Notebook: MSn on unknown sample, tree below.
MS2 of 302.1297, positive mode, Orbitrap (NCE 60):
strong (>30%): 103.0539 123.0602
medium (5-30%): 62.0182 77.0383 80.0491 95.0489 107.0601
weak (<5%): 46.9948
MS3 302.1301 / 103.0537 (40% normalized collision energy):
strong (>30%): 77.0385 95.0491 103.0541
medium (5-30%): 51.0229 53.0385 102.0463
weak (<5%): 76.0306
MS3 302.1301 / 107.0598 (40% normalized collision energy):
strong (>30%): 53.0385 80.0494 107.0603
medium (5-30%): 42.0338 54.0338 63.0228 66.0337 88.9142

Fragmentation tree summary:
C16H17FN3O2+, minus C8H10FN3O2 gives C8H7+
C16H17FN3O2+, minus C10H10FNO2 gives C6H7N2+
ADDUCT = [M+H]+
FORMULA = C16H16FN3O2
SMILES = O=C(NCCc1ccc(F)cc1)c1cc2c(nn1)CCOC2
